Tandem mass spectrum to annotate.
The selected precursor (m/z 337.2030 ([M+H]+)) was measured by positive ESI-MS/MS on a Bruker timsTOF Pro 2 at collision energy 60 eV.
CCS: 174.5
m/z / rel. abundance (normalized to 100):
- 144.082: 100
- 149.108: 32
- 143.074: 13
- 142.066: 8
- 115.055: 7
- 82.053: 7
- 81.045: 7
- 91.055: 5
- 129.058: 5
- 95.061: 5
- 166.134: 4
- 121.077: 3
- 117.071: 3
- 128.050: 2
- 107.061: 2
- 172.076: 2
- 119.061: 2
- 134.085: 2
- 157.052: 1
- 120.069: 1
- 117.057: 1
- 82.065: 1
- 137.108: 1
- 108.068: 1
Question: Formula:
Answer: C20H24N4O
Question: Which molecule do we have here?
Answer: 1-{4-[(1H-imidazol-2-yl)methyl]piperidin-1-yl}-2-(7-methyl-1H-indol-3-yl)ethan-1-one
Question: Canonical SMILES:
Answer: Cc1cccc2c(CC(=O)N3CCC(Cc4ncc[nH]4)CC3)c[nH]c12
